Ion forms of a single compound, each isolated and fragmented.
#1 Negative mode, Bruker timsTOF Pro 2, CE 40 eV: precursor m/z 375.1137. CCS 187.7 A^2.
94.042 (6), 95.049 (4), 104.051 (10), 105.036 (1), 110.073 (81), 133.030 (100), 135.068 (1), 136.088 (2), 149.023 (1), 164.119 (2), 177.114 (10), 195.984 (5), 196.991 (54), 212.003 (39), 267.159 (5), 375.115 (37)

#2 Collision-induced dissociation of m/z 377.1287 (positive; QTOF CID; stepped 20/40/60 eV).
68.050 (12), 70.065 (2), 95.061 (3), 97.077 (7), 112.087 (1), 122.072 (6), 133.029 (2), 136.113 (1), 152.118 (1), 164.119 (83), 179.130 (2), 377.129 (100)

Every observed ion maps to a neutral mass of 376.1210 from 375.1137 as [M-H]-, 376.1214 from 377.1287 as [M+H]+.
Question: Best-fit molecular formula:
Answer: C17H20N4O4S
Question: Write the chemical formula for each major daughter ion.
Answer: from the [M-H]- precursor, 212.003 C8H6NO4S-; 196.991 C8H5O4S-; 177.114 C9H13N4-; 133.030 C8H5O2-; 110.073 C5H8N3-
Question: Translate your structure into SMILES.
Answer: CC(C)c1nc2n(n1)CCCC2NS(=O)(=O)c1ccc2c(c1)C(=O)OC2
